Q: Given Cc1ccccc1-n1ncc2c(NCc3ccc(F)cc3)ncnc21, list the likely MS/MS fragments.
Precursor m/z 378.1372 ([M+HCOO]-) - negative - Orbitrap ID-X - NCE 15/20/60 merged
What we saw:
44.9977: 3%
64.0063: 3%
90.0094: 3%
155.0611: 6%
208.0624: 12%
209.0829: 2%
222.0782: 14%
332.1316: 100%
